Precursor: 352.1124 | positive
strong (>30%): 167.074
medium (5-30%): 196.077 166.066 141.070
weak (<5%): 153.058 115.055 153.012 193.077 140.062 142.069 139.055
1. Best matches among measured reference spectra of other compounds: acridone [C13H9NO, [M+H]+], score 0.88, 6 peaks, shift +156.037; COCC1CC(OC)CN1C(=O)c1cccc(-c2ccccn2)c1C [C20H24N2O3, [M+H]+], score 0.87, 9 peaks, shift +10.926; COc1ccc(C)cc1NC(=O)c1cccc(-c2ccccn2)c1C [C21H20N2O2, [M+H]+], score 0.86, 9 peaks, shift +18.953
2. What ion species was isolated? [M+H]+
3. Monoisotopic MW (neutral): 351.1041
4. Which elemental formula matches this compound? C19H17N3O2S
5. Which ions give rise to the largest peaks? 196.077 C13H10NO+; 167.074 C12H9N+; 166.066 C12H8N+
6. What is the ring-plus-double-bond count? 13
7. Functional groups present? amide, benzene ring, pyridine, thiazole
8. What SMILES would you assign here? c1(-c2cccc(C(=O)Nc3nc4c(s3)COCC4)c2C)ccccn1
9. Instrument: Bruker timsTOF Pro 2
10. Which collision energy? 60 eV
11. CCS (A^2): 190.5
